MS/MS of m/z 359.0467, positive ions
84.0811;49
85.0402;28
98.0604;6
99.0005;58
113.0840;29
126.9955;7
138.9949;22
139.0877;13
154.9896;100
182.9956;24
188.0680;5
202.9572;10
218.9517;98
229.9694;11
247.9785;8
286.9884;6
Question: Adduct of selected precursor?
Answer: [M+H]+
Question: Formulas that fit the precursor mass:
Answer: C14H15ClN2O5S (+1.1 ppm), C7H18Cl2F2N6S2 (+4.1 ppm), C16H16Cl2O5 (+5.4 ppm), C9H19Cl2F2N2O4P (-9.3 ppm); 163 CHNOPSFCl formulas within 10 ppm
Question: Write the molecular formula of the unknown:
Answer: C14H15ClN2O5S
Question: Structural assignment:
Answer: O=C(O)c1ccc(S(=O)(=O)N2CC(=O)N(CC3CC3)C2)c(Cl)c1
Question: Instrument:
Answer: Bruker timsTOF Pro 2
Question: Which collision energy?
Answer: 40 eV
Question: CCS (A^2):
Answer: 181.3
